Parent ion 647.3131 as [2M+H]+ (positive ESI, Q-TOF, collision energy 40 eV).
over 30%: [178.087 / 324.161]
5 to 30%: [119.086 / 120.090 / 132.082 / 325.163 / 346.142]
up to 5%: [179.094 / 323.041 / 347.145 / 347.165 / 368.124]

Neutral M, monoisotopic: 323.1521
From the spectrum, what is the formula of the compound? C20H21NO3
What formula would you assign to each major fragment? 324.161 C20H22NO3+; 178.087 C10H12NO2+; 132.082 C9H10N+; 119.086 C9H11+
Write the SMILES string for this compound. c1(CC(=O)N2CCC(C(=O)O)c3ccccc32)cc(C)ccc1C
